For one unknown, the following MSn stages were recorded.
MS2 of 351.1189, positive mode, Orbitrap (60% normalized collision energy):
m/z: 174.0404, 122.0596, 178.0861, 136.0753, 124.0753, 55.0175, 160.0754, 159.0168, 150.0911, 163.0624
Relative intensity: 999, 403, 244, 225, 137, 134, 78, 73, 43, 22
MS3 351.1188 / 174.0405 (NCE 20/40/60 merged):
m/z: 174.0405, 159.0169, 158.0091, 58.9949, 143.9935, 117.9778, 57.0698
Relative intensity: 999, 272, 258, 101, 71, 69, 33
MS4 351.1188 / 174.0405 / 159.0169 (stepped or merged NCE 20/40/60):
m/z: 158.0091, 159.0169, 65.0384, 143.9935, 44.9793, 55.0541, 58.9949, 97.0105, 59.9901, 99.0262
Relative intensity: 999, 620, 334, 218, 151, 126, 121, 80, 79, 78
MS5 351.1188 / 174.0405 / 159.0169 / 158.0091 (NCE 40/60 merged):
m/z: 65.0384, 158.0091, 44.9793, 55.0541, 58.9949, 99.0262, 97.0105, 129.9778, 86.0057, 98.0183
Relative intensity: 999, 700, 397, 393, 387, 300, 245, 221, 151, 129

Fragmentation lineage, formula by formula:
C17H23N2O2S2+, minus C10H11NO2 gives C7H12NS2+, minus CH3 gives C6H9NS2+, minus H gives C6H8NS2+
adduct: [M+H]+
formula: C17H22N2O2S2
smiles: COc1ccc(NC(=O)CCSc2nc(C(C)(C)C)cs2)cc1
